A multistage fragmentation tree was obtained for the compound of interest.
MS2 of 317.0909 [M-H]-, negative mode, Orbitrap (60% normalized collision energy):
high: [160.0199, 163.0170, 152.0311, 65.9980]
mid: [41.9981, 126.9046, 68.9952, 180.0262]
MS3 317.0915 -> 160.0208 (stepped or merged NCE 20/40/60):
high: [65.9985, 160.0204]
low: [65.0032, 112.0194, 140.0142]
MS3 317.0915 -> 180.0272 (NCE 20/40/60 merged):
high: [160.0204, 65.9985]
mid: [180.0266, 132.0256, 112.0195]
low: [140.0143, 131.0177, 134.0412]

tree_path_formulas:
C14H13F4N2O2- -(C5H10F3NO)-> C9H3FNO-
C14H13F4N2O2- -(C5H9F2NO)-> C9H4F2NO-
1. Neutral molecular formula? C14H14F4N2O2
2. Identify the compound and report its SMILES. O=C1CCCC(C(=O)NCc2ccc(F)cc2C(F)(F)F)N1
